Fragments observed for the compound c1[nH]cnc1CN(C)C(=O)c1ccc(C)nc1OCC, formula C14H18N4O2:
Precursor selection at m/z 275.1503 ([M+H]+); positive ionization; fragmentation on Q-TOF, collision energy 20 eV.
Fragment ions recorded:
81.0454/2
109.0765/6
136.0397/13
149.0714/3
164.0712/100
167.0819/6
195.1132/79
